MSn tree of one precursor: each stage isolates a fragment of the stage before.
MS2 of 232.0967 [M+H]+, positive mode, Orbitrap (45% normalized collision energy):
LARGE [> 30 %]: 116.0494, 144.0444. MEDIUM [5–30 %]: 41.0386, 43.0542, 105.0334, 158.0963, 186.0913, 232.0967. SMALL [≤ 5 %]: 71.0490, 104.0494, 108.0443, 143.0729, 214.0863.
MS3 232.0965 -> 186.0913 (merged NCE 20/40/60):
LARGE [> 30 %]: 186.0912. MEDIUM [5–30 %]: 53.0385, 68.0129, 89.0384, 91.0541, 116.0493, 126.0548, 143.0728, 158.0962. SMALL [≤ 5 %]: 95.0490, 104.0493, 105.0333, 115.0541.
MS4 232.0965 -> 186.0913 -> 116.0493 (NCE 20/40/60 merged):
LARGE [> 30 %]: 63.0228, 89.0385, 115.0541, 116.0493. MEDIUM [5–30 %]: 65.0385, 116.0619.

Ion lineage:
C13H14NO3+ -(CH2O2)-> C12H12NO+ -(C4H6O)-> C8H6N+
{"formula": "C13H13NO3", "smiles": "CC(C)c1oc(-c2ccccc2)nc1C(=O)O"}
